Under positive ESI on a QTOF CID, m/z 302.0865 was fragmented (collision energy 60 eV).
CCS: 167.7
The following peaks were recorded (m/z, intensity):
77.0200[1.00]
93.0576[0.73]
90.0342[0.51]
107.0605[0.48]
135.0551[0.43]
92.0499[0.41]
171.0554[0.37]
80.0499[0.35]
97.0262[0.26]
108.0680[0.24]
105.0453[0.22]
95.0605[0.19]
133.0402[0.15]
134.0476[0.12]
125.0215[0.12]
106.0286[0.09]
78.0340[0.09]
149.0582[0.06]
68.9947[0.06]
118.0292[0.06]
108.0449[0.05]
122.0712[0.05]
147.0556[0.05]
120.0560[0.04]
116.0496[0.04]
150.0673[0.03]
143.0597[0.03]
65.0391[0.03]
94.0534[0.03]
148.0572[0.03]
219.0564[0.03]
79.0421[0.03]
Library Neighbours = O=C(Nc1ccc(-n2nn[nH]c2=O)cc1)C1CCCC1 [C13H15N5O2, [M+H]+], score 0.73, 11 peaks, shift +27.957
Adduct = [M+H]+
Formula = C11H10F3N5O2
Groups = amide; benzene ring; trifluoromethyl
Smiles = N(C(=O)CCC(F)(F)F)c1ccc(-n2nn[nH]c2=O)cc1
